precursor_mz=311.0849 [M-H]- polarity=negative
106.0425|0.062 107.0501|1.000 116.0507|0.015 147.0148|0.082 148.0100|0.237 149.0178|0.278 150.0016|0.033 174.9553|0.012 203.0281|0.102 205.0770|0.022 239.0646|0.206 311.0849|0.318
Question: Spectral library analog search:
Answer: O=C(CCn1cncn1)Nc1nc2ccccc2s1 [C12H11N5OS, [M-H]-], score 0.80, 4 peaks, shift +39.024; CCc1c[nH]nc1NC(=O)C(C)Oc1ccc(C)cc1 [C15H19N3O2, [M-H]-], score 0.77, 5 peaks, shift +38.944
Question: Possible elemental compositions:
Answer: C17H16N2O2S (-3.4 ppm), C9H14F6N2O3 (+4.2 ppm), C15H15F3N2S (+4.4 ppm); 29 CHNOPSFCl formulas within 5 ppm
Question: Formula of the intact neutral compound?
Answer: C17H16N2O2S
Question: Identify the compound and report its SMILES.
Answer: Cc1ccccc1OC(C)C(=O)Nc1nc2ccccc2s1
Question: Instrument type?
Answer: Orbitrap ID-X, MSn scans merged into one pseudo-MS2
Question: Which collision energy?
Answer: NCE 20/40/45/60 merged
